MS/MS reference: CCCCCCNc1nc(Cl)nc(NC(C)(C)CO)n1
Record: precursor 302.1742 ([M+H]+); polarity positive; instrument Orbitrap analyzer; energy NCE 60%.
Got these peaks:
41.0384 / 11 [C3H5+]
43.0289 / 8
43.0540 / 13 [C3H7+]
55.0539 / 37 [C4H7+]
57.0696 / 9 [C4H9+]
68.0239 / 39
73.0644 / 15 [C4H9O+]
79.0053 / 45
85.1008 / 4 [C6H13+]
104.0006 / 67
110.0458 / 15 [C3H4N5+]
146.0225 / 100 [C3H5ClN5+]
152.1179 / 4
188.0949 / 3
230.1169 / 39 [C9H17ClN5+]
